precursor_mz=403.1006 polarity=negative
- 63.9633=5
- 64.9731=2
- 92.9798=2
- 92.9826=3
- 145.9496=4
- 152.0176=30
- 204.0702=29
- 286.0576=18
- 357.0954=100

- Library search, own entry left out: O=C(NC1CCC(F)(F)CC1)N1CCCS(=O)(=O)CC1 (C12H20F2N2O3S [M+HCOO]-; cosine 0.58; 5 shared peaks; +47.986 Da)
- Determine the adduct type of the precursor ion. [M+HCOO]-
- Neutral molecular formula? C15H22N2O4S2
- Give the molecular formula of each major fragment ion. 357.0954 C15H21N2O4S2-; 204.0702 C8H14NO3S-; 152.0176 C7H6NOS-
- Losses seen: CH2O2 (formic acid from the adduct) to 357.0954
- What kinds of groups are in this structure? amide; sulfonamide; thiophene
- Which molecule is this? N-[(5-{cyclopropyl[(oxolan-3-yl)methyl]sulfamoyl}thiophen-2-yl)methyl]acetamide
- Canonical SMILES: CC(=O)NCc1ccc(S(=O)(=O)N(CC2CCOC2)C2CC2)s1
- Instrument: Bruker timsTOF Pro 2
- Which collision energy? stepped 20/40/60 eV
- Collision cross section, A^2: 187.4
